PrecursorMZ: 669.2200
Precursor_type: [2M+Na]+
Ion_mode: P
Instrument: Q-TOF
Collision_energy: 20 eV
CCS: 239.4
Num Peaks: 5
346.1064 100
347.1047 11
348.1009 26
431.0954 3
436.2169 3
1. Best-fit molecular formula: C14H18ClN5O2
